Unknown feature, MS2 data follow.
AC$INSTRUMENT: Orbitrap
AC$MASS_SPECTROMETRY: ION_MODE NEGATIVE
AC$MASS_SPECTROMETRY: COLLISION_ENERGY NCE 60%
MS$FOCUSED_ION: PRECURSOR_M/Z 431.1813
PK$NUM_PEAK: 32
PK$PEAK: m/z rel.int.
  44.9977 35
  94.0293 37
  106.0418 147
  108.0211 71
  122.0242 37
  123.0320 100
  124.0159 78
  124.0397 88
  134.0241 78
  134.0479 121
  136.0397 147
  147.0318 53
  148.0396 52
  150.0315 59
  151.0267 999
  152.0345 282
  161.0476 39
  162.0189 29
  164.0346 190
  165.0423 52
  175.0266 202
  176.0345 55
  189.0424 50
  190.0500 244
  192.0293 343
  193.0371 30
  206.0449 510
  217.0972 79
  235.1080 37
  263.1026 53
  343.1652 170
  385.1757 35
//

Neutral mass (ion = [M+HCOO]-): 431.1813 - 44.9982 = 386.1831 Da.
Q: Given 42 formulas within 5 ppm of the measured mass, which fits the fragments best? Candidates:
C15H27N6O4P -0.1 ppm, 99%
C16H27ClN6O3 -0.6 ppm, 99%
C14H23FN8O4 +1.2 ppm, 99%
C21H26N2O5 -2.8 ppm, 100%
C14H26N8O3S -4.6 ppm, 100%
Result: C21H26N2O5 (-2.8 ppm, RDBE 10). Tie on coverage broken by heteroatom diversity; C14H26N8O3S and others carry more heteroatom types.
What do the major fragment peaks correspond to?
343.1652 C19H23N2O4-, loss of C3H4O3
206.0449 C10H8NO4-, loss of C12H19NO3
192.0293 C9H6NO4-, loss of C13H21NO3
190.0500 C10H8NO3-, loss of C12H19NO4
175.0266 C9H5NO3-, loss of C13H22NO4
164.0346 C8H6NO3-, loss of C14H21NO4
152.0345 C7H6NO3-, loss of C15H21NO4
151.0267 C7H5NO3-, loss of C15H22NO4
106.0418 C7H6O-, loss of C15H21N2O6
Fragment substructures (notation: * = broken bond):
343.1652 *Nc1cc(O)cc(C(O)CNC(C)(C)Cc2ccc(OC)cc2)c1O*
206.0449 *CC(O)c1cc(O)cc2c1OCC(=O)N2
192.0293 *C(O)c1cc(O)cc2c1OCC(=O)N2
164.0346 *c1cc(O)cc2c1OCC(=O)N2
How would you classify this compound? Benzoxazinones
Result: Olodaterol | C21H26N2O5 | O1CC(=O)Nc2cc(O)cc(C(O)CNC(C)(C)Cc3ccc(OC)cc3)c21
